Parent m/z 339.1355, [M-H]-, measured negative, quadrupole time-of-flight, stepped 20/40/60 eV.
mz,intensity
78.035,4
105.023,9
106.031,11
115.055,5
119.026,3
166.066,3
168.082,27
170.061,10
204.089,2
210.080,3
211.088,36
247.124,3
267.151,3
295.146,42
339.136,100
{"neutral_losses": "CO2 (carbon dioxide) to 295.146", "formula": "C19H20N2O4", "groups": "carboxylic acid, amide, benzene ring, pyridine", "name": "6-{benzyl[(oxolan-2-yl)methyl]carbamoyl}pyridine-2-carboxylic acid", "smiles": "c1ccc(CN(CC2CCCO2)C(=O)c2cccc(C(=O)O)n2)cc1"}
